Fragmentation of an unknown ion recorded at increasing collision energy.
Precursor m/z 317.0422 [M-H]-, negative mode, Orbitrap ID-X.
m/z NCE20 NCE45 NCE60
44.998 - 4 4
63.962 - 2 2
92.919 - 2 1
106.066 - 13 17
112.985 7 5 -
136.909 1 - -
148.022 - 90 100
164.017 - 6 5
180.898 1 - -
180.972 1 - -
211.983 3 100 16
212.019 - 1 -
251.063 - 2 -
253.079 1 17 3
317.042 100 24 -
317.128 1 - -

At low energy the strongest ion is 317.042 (C15H13N2O2S2-), but at high energy 148.022 (C8H6NS-) outgrows it.
FRAGMENTS: 211.983 C8H6NO2S2-, 148.022 C8H6NS-, 106.066 C7H8N-
FORMULA: C15H14N2O2S2
SMILES: c1(S(=O)(=O)Nc2ccccc2C)ccc2nc(C)sc2c1
